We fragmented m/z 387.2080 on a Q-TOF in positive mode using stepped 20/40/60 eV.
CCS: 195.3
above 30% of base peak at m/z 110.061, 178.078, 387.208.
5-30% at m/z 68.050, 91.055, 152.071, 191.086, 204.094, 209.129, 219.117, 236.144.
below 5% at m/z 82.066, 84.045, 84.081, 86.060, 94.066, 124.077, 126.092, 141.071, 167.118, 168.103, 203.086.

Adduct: [M+H]+
Formula: C25H26N2O2
Groups: amide; benzene ring
Smiles: Cc1noc(C)c1CCC(=O)NCC1CC2c3ccccc3C1c1ccccc12
